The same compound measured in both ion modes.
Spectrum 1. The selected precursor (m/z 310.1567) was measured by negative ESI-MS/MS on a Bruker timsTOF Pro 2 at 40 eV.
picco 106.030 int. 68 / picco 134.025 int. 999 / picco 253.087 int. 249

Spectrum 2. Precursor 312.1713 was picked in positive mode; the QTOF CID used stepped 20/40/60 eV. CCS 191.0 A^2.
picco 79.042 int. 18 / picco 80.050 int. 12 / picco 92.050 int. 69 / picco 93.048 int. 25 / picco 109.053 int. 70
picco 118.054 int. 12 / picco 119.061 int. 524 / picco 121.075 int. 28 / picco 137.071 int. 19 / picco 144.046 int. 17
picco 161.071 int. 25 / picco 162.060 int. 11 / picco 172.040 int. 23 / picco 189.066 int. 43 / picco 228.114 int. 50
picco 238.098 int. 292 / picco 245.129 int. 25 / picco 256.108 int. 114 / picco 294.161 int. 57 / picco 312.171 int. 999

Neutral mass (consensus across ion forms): 311.1640 from 310.1567 as [M-H]-, 311.1640 from 312.1713 as [M+H]+
Q: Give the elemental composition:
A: C18H21N3O2
Q: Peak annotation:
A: from the [M-H]- precursor, 253.087 C14H11N3O2-, 134.025 C7H4NO2-, 106.030 C6H4NO-
Q: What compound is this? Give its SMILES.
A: C1CC1c1nccc(C(=O)Nc2ccc(OC(C)CC)cc2)n1
